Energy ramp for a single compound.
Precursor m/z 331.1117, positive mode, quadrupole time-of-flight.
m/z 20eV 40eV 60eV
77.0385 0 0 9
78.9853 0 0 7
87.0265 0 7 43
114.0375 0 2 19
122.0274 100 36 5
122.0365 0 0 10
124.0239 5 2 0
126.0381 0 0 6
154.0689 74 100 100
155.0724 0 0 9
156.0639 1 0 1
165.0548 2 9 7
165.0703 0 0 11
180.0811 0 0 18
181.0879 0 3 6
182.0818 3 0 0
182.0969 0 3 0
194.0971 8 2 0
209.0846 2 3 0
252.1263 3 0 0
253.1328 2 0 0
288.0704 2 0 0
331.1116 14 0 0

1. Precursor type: [M+H]+
2. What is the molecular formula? C17H18N2O3S
3. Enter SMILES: CN(CC(=O)Nc1ccc2c(c1)Cc1ccccc1-2)S(C)(=O)=O
